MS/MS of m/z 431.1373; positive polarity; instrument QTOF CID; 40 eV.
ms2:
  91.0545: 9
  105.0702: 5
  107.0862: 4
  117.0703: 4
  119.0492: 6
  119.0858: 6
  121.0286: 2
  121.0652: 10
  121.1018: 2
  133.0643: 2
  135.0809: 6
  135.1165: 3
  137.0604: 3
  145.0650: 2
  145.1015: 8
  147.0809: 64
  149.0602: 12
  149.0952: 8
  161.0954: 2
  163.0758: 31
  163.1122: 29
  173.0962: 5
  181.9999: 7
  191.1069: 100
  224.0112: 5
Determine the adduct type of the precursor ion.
[M+H]+
Neutral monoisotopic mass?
430.1295
Which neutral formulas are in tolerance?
C15H23ClN8O3S (-0.5 ppm), C22H23ClN2O5 (+1.1 ppm), C10H27Cl2F2N8O2P (-9.2 ppm), C14H17F3N10OS (+9.4 ppm); 242 CHNOPSFCl formulas within 10 ppm
Top-ranked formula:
C22H23ClN2O5
What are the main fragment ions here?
191.1069 C12H15O2+, 163.1122 C11H15O+, 163.0758 C10H11O2+, 149.0602 C9H9O2+, 147.0809 C10H11O+
Is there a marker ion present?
91.0545 = benzyl/tropylium
SMILES:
CCOc1cc2c(cc1CNC(=O)CCn1c(=O)oc3cc(Cl)ccc31)OC(C)C2
